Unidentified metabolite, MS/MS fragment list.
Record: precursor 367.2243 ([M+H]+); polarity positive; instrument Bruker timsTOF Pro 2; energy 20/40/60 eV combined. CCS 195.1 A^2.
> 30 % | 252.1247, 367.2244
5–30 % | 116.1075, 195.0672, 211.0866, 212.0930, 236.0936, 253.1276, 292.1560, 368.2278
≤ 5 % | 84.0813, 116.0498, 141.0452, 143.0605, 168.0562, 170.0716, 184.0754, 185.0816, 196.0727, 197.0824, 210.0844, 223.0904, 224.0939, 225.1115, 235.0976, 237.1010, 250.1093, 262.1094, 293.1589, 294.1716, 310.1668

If [M+H]+ is correct, the neutral compound is 367.2243 - 1.0073 = 366.2170 Da.
There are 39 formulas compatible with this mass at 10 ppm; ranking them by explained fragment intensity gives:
C20H26N6O +0.6 ppm, 85%
C19H30N2O5 +4.2 ppm, 75%
C16H31FN2O6 +1.1 ppm, 74%
Formula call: C20H26N6O | +0.6 ppm | RDBE 11
Major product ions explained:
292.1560 C17H18N5+, loss of C3H9NO
252.1247 C14H14N5+, loss of C6H13NO
236.0936 C13H10N5+, loss of C7H17NO
212.0930 C11H10N5+, loss of C9H17NO
116.1075 C6H14NO+, loss of C14H13N5
Which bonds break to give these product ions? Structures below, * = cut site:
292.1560 *C(C)CN(CC(*)C)c1ncnc2c1ncn2-c1ccccc1
236.0936 *CN(C*)c1ncnc2c1ncn2-c1ccccc1
212.0930 *N(*)c1ncnc2c1ncn2-c1ccccc1
Identified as COCCN1C(C)CN(c2ncnc3c2ncn3-c2ccccc2)CC1C (molecular formula C20H26N6O).
